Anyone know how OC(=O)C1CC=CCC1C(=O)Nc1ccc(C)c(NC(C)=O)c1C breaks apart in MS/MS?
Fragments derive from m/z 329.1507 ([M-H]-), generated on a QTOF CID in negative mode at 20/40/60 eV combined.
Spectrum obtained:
107.0498:128[C7H7O-] 133.0298:46[C8H5O2-] 135.0929:243[C8H11N2-] 144.0688:26 151.0400:644[C8H7O3-] 159.0925:396[C10H11N2-] 161.0716:173[C9H9N2O-] 177.1030:740[C10H13N2O-] 203.0821:110[C11H11N2O2-] 225.1394:57[C15H17N2-] 243.1499:52[C15H19N2O-] 267.1507:30[C17H19N2O-] 283.1457:42[C17H19N2O2-] 285.1605:485[C17H21N2O2-] 311.1400:375[C18H19N2O3-] 329.1506:999[C18H21N2O4-]
